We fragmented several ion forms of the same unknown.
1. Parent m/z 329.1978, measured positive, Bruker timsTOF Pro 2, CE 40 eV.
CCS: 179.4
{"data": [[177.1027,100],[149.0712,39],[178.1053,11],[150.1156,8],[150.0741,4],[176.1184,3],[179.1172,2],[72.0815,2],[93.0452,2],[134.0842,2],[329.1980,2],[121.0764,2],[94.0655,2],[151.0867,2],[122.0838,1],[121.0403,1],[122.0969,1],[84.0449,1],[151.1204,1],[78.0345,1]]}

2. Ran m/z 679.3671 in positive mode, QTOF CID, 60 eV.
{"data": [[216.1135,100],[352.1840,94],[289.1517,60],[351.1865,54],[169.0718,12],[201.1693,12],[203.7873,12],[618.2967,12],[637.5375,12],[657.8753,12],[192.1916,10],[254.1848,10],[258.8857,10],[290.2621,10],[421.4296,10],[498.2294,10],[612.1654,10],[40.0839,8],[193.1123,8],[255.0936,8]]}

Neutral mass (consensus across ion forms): 328.1905 from 329.1978 as [M+H]+; 328.1889 from 679.3671 as [2M+Na]+
Formula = C18H24N4O2
Fragments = from the [M+H]+ precursor, 177.1027 C10H13N2O+; 150.1156 C9H14N2+; 149.0712 C8H9N2O+
Name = N,N-diethyl-5-[2-(3-methyl-1,2-oxazol-5-yl)pyrrolidine-1-carbonyl]pyridin-2-amine
Smiles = CCN(CC)c1ccc(C(=O)N2CCCC2c2cc(C)no2)cn1
